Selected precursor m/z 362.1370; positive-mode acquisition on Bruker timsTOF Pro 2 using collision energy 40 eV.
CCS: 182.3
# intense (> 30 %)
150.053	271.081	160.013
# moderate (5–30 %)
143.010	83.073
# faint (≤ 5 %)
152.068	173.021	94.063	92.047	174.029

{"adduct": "[M+Na]+", "neutral_mass": "339.1471", "precursor_ion": "C20H21NNaO4+", "fragments": "271.081 C13H14NNaO4+; 160.013 C7H5NaO3+; 150.053 C6H9NNaO2+", "formula": "C20H21NO4", "rdbe": "11", "groups": "ester, amide, benzene ring, pyrrolidine", "smiles": "O=C(OCC(=O)N1CCCC1)c1ccccc1OCc1ccccc1"}
